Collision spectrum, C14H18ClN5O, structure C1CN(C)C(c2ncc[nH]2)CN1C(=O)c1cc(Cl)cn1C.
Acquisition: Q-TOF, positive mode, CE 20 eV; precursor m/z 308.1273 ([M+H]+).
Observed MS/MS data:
0-5% | 99.092 [C5H11N2+]
5-30% | 69.045 [C3H5N2+]; 142.006 [C6H5ClNO+]; 97.076 [C5H9N2+]
30-100% | 240.090 [C11H15ClN3O+]; 308.128 [C14H19ClN5O+]
CCS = 169.1
